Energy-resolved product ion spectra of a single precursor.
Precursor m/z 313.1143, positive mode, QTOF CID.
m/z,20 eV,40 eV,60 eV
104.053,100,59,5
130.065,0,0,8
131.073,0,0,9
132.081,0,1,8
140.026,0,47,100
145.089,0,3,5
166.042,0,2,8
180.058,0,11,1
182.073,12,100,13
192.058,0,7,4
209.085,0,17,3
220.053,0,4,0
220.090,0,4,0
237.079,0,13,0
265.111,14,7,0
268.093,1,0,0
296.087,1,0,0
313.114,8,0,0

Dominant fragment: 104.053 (C4H10NS+) at low energy, 140.026 (C7H7ClN+) at high energy.
{"adduct": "[M+H]+", "fragments": "265.111 C14H18ClN2O+; 237.079 C12H14ClN2O+; 209.085 C11H14ClN2+; 182.073 C10H13ClN+; 180.058 C10H11ClN+; 140.026 C7H7ClN+; 104.053 C4H10NS+", "formula": "C15H21ClN2OS", "smiles": "CSCCC(N)C(=O)N1CC(C)(C)c2c(Cl)cccc21", "name": "(2S)-2-amino-1-(4-chloro-3,3-dimethyl-2,3-dihydro-1H-indol-1-yl)-4-(methylsulfanyl)butan-1-one"}
